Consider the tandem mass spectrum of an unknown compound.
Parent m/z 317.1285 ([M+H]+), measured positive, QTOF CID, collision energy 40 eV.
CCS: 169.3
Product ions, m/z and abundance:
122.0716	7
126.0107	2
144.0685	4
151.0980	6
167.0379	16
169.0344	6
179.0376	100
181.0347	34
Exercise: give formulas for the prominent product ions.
179.0376 C9H8ClN2+; 167.0379 C8H8ClN2+; 122.0716 C6H8N3+
Formula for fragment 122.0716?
C6H8N3+
Chemical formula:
C15H17ClN6
Substructures:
secondary amine; benzene ring; imidazole; aryl chloride
Can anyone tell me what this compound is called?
N-[(5-chloro-1-methyl-1H-1,3-benzodiazol-2-yl)methyl]-5H,6H,7H,8H-[1,2,4]triazolo[1,5-a]pyridin-6-amine
Annotation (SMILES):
Cn1c(CNC2CCc3ncnn3C2)nc2cc(Cl)ccc21
